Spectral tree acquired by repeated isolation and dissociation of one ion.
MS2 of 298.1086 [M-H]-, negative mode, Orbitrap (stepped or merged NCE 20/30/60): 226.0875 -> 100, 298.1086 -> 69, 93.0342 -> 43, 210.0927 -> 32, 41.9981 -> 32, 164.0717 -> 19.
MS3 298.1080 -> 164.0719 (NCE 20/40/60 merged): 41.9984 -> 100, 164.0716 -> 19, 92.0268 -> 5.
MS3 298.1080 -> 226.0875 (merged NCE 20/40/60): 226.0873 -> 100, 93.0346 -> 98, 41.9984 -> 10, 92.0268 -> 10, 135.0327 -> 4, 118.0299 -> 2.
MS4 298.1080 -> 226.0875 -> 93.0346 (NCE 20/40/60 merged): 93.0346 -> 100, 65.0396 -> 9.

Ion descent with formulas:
C17H16NO4- -(C8H6O2)-> C9H10NO2-
C17H16NO4- -(C3H4O2)-> C14H12NO2- -(C8H7NO)-> C6H5O-
{"formula": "C17H17NO4", "smiles": "c1cc(OCC)ccc1C(=O)NCc1cccc(C(=O)O)c1"}
